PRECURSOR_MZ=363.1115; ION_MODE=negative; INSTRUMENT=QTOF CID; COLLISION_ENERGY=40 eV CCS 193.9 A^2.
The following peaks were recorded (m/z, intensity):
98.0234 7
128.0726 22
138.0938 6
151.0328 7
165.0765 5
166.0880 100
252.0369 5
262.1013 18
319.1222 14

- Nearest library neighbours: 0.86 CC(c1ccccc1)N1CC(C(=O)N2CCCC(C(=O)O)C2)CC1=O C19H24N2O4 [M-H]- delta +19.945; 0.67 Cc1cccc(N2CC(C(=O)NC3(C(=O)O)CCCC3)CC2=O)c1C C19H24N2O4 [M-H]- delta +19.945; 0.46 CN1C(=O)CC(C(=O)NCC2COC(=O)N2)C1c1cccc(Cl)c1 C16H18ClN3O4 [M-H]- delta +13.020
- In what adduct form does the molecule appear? [M-H]-
- Enter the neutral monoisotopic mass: 364.1190
- Identify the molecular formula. C18H21ClN2O4
- Which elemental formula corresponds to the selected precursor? C18H20ClN2O4-
- Major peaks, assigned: 319.1222 C17H20ClN2O2-; 262.1013 C15H17ClNO-; 166.0880 C9H12NO2-; 151.0328 C9H8Cl-; 128.0726 C6H10NO2-
- Anyone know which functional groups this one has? carboxylic acid; amide; lactam; benzene ring; piperidine; aryl chloride
- What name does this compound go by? 1-[2-(3-chlorophenyl)-1-methyl-5-oxopyrrolidine-3-carbonyl]piperidine-3-carboxylic acid
- Suggested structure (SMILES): CN1C(=O)CC(C(=O)N2CCCC(C(=O)O)C2)C1c1cccc(Cl)c1
